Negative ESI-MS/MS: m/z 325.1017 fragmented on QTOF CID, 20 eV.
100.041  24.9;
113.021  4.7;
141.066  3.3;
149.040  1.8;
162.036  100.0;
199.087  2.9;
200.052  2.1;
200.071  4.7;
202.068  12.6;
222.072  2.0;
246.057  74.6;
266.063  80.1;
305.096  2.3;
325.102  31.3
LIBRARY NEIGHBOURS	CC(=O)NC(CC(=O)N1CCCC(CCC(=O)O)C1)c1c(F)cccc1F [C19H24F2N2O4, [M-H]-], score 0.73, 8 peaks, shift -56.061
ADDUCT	[M-H]-
FORMULA	C15H16F2N2O4
RDBE	8
GROUPS	carboxylic acid, amide, benzene ring, aryl fluoride
SMILES	C1CC1(NC(=O)CC(NC(C)=O)c1c(F)cccc1F)C(=O)O
NAME	1-[3-(2,6-difluorophenyl)-3-acetamidopropanamido]cyclopropane-1-carboxylic acid
